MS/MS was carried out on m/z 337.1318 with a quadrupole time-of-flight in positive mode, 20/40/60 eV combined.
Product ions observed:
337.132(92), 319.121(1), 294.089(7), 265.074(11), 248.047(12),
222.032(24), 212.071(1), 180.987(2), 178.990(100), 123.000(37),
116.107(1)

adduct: [M+H]+
formula: C17H21ClN2O3
smiles: CCC(CO)N1CCN(C(=O)c2oc3ccccc3c2Cl)CC1
